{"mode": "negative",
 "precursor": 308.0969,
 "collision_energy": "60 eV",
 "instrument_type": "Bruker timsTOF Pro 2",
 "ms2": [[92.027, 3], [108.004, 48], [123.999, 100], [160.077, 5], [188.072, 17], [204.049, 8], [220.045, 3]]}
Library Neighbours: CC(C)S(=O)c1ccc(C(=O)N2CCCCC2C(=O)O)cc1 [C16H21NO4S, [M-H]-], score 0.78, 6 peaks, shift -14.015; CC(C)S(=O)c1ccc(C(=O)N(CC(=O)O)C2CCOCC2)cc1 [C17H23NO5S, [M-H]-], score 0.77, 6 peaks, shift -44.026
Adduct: [M-H]-
Formula: C15H19NO4S
Groups: carboxylic acid, amide, benzene ring, pyrrolidine
Smiles: CC(C)S(=O)c1ccc(C(=O)N2CCCC2C(=O)O)cc1
Name: 1-[4-(propane-2-sulfinyl)benzoyl]pyrrolidine-2-carboxylic acid
